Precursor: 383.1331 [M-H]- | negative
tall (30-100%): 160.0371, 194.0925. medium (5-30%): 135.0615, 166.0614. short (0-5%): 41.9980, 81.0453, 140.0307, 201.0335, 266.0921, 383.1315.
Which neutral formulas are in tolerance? C15H30ClN2O3PS (+0.1 ppm), C17H19F3N4O3 (-1.4 ppm), C12H22F2N6O4S (+3.2 ppm), C12H17FN10O4 (-3.8 ppm); 63 CHNOPSFCl formulas within 5 ppm
Formula: C17H19F3N4O3
Structure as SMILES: CN1C(=O)NC2(CCN(CC(=O)Nc3ccccc3C(F)(F)F)CC2)C1=O
Which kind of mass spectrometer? Orbitrap ID-X
Energy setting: NCE 45%
